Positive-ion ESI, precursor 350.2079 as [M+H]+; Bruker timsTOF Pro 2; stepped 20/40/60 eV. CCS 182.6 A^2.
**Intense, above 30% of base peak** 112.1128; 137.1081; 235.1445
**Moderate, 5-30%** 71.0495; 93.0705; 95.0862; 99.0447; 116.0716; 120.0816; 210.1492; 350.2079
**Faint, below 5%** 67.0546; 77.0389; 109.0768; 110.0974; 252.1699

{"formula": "C18H27N3O4", "smiles": "O=C(NC1(c2noc(C3CCOC3)n2)CCCCCC1)C1CCCO1"}
